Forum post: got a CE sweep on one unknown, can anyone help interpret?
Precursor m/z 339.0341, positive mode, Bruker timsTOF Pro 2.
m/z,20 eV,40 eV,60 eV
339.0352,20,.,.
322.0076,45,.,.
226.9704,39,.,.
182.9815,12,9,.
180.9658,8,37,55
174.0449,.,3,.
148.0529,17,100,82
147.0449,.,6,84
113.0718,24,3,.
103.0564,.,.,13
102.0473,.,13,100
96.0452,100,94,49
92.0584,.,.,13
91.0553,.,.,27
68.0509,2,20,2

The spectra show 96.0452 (C5H6NO+) as the strongest signal at low energy, with 102.0473 (C8H6+) taking its place at high energy.
{"adduct": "[M+H]+", "fragments": "322.0076 C14H13BrNO3+; 226.9704 C9H8BrO2+; 182.9815 C8H8Br+; 180.9658 C8H6Br+; 148.0529 C9H8O2+; 147.0449 C9H7O2+; 113.0718 C5H9N2O+; 103.0564 C8H7+", "formula": "C14H15BrN2O3", "smiles": "OC(=O)C(C)(NCc1conc1C)c1cccc(Br)c1"}
